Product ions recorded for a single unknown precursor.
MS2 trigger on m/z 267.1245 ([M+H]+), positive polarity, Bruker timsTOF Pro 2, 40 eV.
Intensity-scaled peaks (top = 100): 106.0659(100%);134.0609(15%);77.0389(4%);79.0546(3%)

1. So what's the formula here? C15H14N4O
2. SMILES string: c1nc(N(C)Cc2ccc(C(N)=O)cc2)ccc1C#N
